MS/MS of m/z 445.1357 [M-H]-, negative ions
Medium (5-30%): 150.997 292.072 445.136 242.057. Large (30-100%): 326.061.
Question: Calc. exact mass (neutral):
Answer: 446.1413
Question: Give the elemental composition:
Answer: C24H22N4O3S
Question: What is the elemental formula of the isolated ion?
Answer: C24H21N4O3S-
Question: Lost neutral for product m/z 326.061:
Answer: C8H9N
Question: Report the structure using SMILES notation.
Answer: O=C(Nc1nc2c(s1)CN(Cc1ccccc1)CC2)c1cccc(N2C(=O)CCC2=O)c1
Question: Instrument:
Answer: Orbitrap ID-X
Question: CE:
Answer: NCE 45%
